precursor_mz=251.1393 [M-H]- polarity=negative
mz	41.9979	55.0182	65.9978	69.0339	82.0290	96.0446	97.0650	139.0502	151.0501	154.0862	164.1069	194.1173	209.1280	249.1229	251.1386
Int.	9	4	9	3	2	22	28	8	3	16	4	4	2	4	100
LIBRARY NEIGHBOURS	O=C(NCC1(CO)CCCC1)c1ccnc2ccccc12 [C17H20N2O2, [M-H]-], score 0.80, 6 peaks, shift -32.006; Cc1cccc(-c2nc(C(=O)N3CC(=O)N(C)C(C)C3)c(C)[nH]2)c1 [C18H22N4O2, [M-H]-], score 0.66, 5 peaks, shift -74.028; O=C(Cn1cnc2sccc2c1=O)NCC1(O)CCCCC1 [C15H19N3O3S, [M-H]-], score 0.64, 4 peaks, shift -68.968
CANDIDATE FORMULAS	C8H21ClN6O (+0.2 ppm), C7H21N6O2P (+0.9 ppm), C13H20N2O3 (-3.2 ppm), C13H23ClF2 (+3.7 ppm); 5 CHNOPSFCl formulas within 5 ppm
FORMULA	C13H20N2O3
FRAGMENTS	154.0862 C8H12NO2-; 139.0502 C6H7N2O2-; 97.0650 C6H9O-; 96.0446 C5H6NO-; 41.9979 CNO-
SMILES	Cc1noc(C)c1C(=O)NCC1(CO)CCCC1
INSTRUMENT	Orbitrap ID-X
COLLISION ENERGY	NCE 20/30/60 merged
